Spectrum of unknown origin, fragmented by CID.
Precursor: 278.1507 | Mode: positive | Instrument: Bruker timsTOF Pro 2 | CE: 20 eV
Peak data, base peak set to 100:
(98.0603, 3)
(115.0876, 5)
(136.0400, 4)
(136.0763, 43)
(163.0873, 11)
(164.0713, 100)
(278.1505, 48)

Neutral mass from [M+H]+: 278.1507 - 1.0073 = 277.1434 Da.
Mass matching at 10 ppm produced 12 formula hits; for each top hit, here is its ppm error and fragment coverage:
C11H20FN3O4 -1.3 ppm, 2%
C14H19N3O3 +2.8 ppm, 97%
C12H24NO4P -3.1 ppm, 2%
C13H24ClNO3 -3.8 ppm, 2%
C8H20N7O2P +6.5 ppm, 95%
Coverage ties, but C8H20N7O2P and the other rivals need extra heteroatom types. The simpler C14H19N3O3 is right (+2.8 ppm; RDBE 7).
With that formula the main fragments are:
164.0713 C9H10NO2+, loss of C5H10N2O
163.0873 C9H11N2O+, loss of C5H9NO2
136.0763 C8H10NO+, loss of C6H10N2O2
136.0400 C7H6NO2+, loss of C7H14N2O
115.0876 C5H11N2O+, loss of C9H9NO2
Portions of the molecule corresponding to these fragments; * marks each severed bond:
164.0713 *C(=O)Cc1cccc(OCC)n1
136.0763 *Cc1cccc(OCC)n1
136.0400 *Oc1cccc(CC(*)=O)n1
115.0876 *NC1(C)CCNC1=O
Final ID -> CCOc1cccc(CC(=O)NC2(C)CCNC2=O)n1 | C14H19N3O3
